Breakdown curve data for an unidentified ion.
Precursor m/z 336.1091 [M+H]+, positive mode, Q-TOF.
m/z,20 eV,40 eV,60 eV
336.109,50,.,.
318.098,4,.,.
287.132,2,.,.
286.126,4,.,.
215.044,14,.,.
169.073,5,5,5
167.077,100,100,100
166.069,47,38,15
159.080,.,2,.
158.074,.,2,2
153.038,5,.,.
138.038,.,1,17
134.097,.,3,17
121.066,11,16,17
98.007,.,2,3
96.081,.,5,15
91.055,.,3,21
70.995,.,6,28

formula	C17H21NO2S2
smiles	COc1cccc(CS(=O)Cc2csc(C3CCCC3)n2)c1
name	2-cyclopentyl-4-{[(3-methoxyphenyl)methanesulfinyl]methyl}-1,3-thiazole
